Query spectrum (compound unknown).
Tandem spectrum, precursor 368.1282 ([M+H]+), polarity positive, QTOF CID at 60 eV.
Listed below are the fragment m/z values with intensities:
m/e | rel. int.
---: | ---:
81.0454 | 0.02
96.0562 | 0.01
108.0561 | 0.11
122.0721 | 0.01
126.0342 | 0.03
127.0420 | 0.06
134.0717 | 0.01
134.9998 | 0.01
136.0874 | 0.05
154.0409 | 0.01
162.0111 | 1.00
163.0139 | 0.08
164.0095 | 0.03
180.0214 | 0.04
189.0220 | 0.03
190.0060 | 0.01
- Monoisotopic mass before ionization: 367.1200
- State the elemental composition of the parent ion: C19H19ClN5O+
- Assign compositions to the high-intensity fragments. 162.0111 C9H5ClN+, 127.0420 C9H5N+, 108.0561 C5H6N3+
- What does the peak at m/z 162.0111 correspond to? C9H5ClN+
- What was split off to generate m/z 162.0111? C10H14N4O
- Identify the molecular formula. C19H18ClN5O
- Calc. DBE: 13
- Which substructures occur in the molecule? amide, aniline nitrogen, benzene ring, pyridine, aryl chloride
- Please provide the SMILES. O=C(c1ccc2ccc(Cl)cc2n1)N1CCCN(c2cccnn2)CC1
- What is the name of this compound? 7-chloro-2-[4-(pyridazin-3-yl)-1,4-diazepane-1-carbonyl]quinoline
